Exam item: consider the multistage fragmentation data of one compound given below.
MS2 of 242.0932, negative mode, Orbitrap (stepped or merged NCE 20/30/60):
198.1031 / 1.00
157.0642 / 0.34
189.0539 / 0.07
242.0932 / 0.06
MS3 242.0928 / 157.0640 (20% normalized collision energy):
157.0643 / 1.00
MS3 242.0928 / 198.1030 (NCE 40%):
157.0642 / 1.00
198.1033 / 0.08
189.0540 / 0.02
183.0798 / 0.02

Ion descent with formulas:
C13H12N3O2-, minus C4H5O2 gives C9H7N3-
C13H12N3O2-, minus CO2 gives C12H12N3-
Question: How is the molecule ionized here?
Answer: [M-H]-
Question: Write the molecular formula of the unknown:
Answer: C13H13N3O2
Question: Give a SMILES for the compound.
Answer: O=C(O)C1CCc2nnc(-c3ccccc3)n2C1
